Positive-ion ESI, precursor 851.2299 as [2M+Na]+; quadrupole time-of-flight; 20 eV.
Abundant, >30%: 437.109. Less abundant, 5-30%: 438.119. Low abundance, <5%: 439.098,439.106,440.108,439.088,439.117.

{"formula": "C20H22N4O2S2"}
